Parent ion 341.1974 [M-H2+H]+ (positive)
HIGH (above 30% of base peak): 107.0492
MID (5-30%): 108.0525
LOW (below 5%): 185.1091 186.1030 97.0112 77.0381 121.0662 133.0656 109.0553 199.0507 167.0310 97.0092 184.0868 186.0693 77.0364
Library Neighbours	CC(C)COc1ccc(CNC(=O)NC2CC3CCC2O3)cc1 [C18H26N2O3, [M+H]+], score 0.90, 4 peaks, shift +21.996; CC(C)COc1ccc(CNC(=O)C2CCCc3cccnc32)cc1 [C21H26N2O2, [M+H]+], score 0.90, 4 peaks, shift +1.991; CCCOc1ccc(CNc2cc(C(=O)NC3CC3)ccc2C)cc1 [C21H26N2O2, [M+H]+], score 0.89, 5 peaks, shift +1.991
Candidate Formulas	C19H26N4O2 (+0.6 ppm), C9H24F2N10O2 (+1.7 ppm), C17H25F3N4 (+7.7 ppm); 32 CHNOPSFCl formulas within 10 ppm
Formula	C19H26N4O2
Fragments	107.0492 C7H7O+
Groups	methoxy, tertiary amine, benzene ring, pyrrolidine
Smiles	COC1CN(Cc2ccccc2OC2CCCC2)CC1c1c[nH]nn1
Instrument	Bruker timsTOF Pro 2
Collision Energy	40 eV
Ccs	180.4
